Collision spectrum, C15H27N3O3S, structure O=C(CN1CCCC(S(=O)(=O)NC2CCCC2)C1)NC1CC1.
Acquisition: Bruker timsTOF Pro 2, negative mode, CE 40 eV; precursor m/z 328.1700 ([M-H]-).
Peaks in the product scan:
      m/z abundance       ion
-----------------------------
  63.9629      0.07      O2S-
  64.9702      0.05     HO2S-
 113.0721      0.02  C5H9N2O-
 130.0330      0.03  C5H8NOS-
 147.0357      0.05 C5H9NO2S-
 148.0443      1.00 C5H10NO2S-
 328.1704      0.08 C15H26N3O3S-
Ion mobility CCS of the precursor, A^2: 176.6
